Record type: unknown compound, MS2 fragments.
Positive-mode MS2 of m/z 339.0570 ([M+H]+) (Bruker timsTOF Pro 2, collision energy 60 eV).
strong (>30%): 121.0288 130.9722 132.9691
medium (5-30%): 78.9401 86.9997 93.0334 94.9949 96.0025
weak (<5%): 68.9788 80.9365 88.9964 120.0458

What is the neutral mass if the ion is [M+H]+? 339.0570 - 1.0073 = 338.0497 Da.
Q: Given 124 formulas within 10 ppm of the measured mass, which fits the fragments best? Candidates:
C11H16FN2O5PS -1.3 ppm, 99%
C15H15ClN2O3S +1.6 ppm, 99%
C12H16ClFN2O4S -1.8 ppm, 99%
C14H15N2O4PS +2.1 ppm, 99%
C15H15ClN2O3S or C14H15N2O4PS? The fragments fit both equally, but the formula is C15H15ClN2O3S (+1.6 ppm, RDBE 9).
Product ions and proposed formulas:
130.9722 C5H4ClS+, loss of C10H12N2O3
121.0288 C7H5O2+, loss of C8H11ClN2OS
96.0025 C5H4S+, loss of C10H12ClN2O3
94.9949 C5H3S+, loss of C10H13ClN2O3
93.0334 C6H5O+, loss of C9H11ClN2O2S
Structural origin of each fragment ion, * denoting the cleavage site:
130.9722 *Cc1ccc(Cl)s1
121.0288 *Oc1ccc(C(*)=O)cc1
96.0025 *Cc1ccc(*)s1
94.9949 *Cc1ccc(*)s1
Confirmed: CN(Cc1ccc(Cl)s1)C(=O)c1ccc(OCC(N)=O)cc1 (C15H15ClN2O3S).
